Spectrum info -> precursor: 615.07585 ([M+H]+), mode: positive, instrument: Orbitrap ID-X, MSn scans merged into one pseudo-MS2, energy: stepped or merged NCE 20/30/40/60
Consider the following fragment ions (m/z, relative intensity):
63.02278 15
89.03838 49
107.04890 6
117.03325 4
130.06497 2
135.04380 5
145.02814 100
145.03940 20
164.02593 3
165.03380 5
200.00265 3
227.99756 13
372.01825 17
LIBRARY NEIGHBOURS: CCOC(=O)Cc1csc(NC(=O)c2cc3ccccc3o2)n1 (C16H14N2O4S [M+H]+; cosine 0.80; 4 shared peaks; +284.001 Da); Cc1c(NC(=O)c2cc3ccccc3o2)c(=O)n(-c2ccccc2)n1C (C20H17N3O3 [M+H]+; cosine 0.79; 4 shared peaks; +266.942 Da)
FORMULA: C29H24Cl2N2O7S
RDBE: 18
GROUPS: carboxylic acid, amide, sulfone, benzene ring, furan, aryl chloride
NAME: Lifitegrast
SMILES: CS(=O)(=O)c1cccc(CC(NC(=O)c2c(Cl)cc3c(c2Cl)CCN(C(=O)c2ccc4ccoc4c2)C3)C(=O)O)c1
